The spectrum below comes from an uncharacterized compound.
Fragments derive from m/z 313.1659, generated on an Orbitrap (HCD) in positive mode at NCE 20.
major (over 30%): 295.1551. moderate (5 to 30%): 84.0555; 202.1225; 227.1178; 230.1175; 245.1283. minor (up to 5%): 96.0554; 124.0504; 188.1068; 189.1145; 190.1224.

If [M+H]+ is correct, the neutral compound is 313.1659 - 1.0073 = 312.1586 Da.
17 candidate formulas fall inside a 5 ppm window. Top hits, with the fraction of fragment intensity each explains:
C17H20N4O2 0.0 ppm, 100%
C8H22FN8O2P -0.4 ppm, 98%
C9H22ClFN8O -0.9 ppm, 97%
Final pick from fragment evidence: C17H20N4O2, at 0.0 ppm, RDBE 10.
Given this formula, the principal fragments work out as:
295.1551 C17H19N4O+, loss of water (H2O)
245.1283 C14H17N2O2+, loss of C3H4N2
230.1175 C14H16NO2+, loss of C3H5N3
227.1178 C14H15N2O+, loss of C3H6N2O
84.0555 C3H6N3+, loss of C14H15NO2
Give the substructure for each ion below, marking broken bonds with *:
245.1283 *NC(=O)COc1cccc2c1ccn2CC(C)C
230.1175 *C(=O)COc1cccc2c1ccn2CC(C)C
84.0555 *Nc1ccn[nH]1
Hence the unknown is CC(C)Cn1ccc2c(OCC(=O)Nc3ccn[nH]3)cccc21, corresponding to C17H20N4O2.
